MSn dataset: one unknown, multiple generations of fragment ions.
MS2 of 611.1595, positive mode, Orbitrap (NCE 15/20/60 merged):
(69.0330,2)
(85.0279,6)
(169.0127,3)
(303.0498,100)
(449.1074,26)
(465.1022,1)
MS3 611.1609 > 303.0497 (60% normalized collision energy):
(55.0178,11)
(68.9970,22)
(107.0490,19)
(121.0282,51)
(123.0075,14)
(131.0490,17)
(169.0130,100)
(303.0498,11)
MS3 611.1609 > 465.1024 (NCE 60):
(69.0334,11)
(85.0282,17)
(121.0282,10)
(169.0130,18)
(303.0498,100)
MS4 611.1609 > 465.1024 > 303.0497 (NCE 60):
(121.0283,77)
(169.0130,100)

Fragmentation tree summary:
C27H31O16+ -(C12H20O9)-> C15H11O7+
C27H31O16+ -(C6H10O4)-> C21H21O12+ -(C6H10O5)-> C15H11O7+
Question: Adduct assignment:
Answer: [M+H]+
Question: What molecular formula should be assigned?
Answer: C27H30O16
Question: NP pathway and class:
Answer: Shikimates and Phenylpropanoids / Flavonoids / Flavonols
Question: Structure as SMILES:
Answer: CC1OC(Oc2cc(O)c3c(=O)c(OC4OC(CO)C(O)C(O)C4O)c(-c4ccc(O)cc4)oc3c2O)C(O)C(O)C1O
Question: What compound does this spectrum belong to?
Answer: Sinocrassoside C1
